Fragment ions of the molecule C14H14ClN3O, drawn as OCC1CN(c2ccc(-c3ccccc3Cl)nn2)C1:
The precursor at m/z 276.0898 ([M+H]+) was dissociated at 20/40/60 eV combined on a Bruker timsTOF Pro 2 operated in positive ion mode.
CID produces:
<ions>
<Peak mz="75.024" intensity="3"/>
<Peak mz="77.039" intensity="2"/>
<Peak mz="111.000" intensity="13"/>
<Peak mz="138.010" intensity="2"/>
<Peak mz="140.027" intensity="2"/>
<Peak mz="155.061" intensity="3"/>
<Peak mz="182.071" intensity="3"/>
<Peak mz="189.021" intensity="16"/>
<Peak mz="218.048" intensity="36"/>
<Peak mz="246.078" intensity="2"/>
<Peak mz="276.090" intensity="100"/>
</ions>
